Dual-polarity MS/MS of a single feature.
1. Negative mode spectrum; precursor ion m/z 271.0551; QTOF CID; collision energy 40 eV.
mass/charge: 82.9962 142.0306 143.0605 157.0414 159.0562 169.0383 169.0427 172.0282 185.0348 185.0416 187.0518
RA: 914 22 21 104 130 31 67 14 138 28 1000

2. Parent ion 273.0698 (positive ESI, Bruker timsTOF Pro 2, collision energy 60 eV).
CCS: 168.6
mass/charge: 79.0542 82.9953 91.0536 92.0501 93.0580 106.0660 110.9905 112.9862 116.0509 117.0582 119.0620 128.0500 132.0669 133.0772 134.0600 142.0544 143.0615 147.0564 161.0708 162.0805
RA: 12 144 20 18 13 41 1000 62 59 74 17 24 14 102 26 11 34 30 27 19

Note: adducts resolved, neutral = 272.0624 from 271.0551 as [M-H]-, 272.0625 from 273.0698 as [M+H]+.
{"formula": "C14H12N2O2S", "fragments": "from the [M+H]+ precursor, 133.0772 C8H9N2+; 117.0582 C8H7N+; 116.0509 C8H6N+; 110.9905 C5H3OS+; 82.9953 C4H3S+", "smiles": "O=C1CCc2cc(NC(=O)c3cccs3)ccc2N1"}
